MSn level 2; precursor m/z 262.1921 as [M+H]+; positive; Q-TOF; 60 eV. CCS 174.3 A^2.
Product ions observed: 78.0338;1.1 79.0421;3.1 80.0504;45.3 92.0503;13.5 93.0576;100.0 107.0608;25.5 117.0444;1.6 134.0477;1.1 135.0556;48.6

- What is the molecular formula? C15H23N3O
- List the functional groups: urea; pyridine; long alkyl chain
- Resolved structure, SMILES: O=C(NCc1ccncc1)NC1CCCCCCC1
